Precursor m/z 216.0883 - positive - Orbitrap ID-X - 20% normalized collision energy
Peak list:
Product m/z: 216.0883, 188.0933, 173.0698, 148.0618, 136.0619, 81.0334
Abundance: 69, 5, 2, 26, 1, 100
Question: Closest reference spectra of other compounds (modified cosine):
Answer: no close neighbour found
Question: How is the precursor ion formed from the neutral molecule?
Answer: [M+H]+
Question: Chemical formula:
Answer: C10H9N5O
Question: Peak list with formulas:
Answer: 188.0933 C9H10N5+; 148.0618 C6H6N5+; 81.0334 C5H5O+
Question: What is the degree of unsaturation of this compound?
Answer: 9
Question: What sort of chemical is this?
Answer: Imidazopyrimidines / Purines and purine derivatives
Question: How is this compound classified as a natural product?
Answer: Alkaloids > Pseudoalkaloids
Question: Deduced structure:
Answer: c1coc(CNc2ncnc3nc[nH]c23)c1
Question: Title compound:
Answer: kinetin
